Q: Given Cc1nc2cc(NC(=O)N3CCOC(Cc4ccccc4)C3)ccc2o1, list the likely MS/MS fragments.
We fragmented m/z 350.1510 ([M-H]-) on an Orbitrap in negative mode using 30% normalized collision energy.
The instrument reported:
84.045 100, 91.055 92, 173.035 77, 66.034 47, 147.056 30, 146.097 21, 176.107 13, 144.081 8, 119.050 4, 57.034 4, 158.097 3, 350.150 3
